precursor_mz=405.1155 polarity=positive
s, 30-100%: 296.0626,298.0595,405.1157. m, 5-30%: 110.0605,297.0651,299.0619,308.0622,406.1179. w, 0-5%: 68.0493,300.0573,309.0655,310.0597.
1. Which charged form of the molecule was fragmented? [M+H]+
2. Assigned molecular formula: C19H21ClN4O2S
3. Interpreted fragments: 308.0622 C14H15ClN3OS+; 296.0626 C13H15ClN3OS+; 110.0605 C6H8NO+
4. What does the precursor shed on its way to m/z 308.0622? C5H7NO
5. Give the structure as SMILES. Cc1noc(C)c1CSc1nnc(-c2ccc(Cl)cc2)n1CC1CCCO1
6. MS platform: Bruker timsTOF Pro 2
7. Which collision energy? 20 eV
8. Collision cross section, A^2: 195.6
